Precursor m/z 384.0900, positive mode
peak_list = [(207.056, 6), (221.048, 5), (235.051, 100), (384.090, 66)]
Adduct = [M+H]+
Neutral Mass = 383.0837
Formula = C20H15ClFN3O2
Smiles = O=C(c1nn(-c2ccc(F)cc2)ccc1=O)N1CCCc2cc(Cl)ccc21
Instrument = Orbitrap ID-X
Collision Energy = NCE 20%
